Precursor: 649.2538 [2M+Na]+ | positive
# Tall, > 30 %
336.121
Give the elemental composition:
C18H19NO4
Write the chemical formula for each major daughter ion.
336.121 C18H19NNaO4+
MS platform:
Bruker timsTOF Pro 2
CE:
20/40/60 eV combined
Collision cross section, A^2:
243.3
